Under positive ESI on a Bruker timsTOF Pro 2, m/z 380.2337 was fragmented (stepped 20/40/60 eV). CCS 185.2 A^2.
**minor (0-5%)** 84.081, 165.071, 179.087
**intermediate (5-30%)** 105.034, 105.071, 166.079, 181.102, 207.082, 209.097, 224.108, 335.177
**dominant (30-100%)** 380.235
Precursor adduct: [M+H]+
Neutral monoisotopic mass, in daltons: 379.2260
What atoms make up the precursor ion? C23H30N3O2+
Major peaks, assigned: 335.177 C21H23N2O2+, 105.071 C8H9+, 105.034 C7H5O+
Assign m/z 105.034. C7H5O+
What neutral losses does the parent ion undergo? C2H7N (dimethylamine or ethylamine) to 335.177
Any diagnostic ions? 105.034 = benzoyl; 84.081 = tetrahydropyridinium (piperidine type)
Which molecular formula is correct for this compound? C23H29N3O2
Compute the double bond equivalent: 11
Present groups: amide, tertiary amine, benzene ring, piperidine
SMILES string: c1c(CNC(=O)C2CCCN(C(=O)c3ccccc3)C2)cccc1CN(C)C
